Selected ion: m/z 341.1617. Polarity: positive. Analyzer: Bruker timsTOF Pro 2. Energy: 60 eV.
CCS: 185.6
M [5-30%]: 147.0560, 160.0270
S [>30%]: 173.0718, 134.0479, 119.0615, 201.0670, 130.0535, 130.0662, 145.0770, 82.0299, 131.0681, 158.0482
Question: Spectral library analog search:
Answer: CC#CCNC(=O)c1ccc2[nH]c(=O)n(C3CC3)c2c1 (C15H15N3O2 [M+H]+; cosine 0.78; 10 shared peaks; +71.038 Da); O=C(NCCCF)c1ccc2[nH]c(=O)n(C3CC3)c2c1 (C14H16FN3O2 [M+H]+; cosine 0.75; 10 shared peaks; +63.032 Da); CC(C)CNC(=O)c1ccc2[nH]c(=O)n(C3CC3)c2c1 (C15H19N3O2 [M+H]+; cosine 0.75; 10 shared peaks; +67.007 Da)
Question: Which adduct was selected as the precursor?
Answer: [M+H]+
Question: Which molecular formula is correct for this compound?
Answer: C18H20N4O3
Question: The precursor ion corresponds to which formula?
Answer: C18H21N4O3+
Question: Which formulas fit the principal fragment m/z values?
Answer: 201.0670 C11H9N2O2+, 173.0718 C10H9N2O+, 158.0482 C9H6N2O+, 145.0770 C9H9N2+, 134.0479 C7H6N2O+, 130.0535 C8H6N2+, 119.0615 C7H7N2+, 82.0299 C4H4NO+
Question: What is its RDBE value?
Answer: 11
Question: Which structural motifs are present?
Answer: amide, benzene ring, imidazole
Question: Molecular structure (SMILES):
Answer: CCc1nocc1CN(C)C(=O)c1ccc2[nH]c(=O)n(C3CC3)c2c1
Question: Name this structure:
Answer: 3-cyclopropyl-N-[(3-ethyl-1,2-oxazol-4-yl)methyl]-N-methyl-2-oxo-2,3-dihydro-1H-1,3-benzodiazole-5-carboxamide
